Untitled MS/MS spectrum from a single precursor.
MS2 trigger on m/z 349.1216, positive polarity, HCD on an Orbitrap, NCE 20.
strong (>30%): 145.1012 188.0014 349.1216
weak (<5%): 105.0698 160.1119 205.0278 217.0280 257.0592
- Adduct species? [M+H]+
- Molecular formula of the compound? C17H20N2O4S
- Structure, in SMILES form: CNS(=O)(=O)c1cc(C(=O)N2CCC(c3ccccc3C)C2)co1
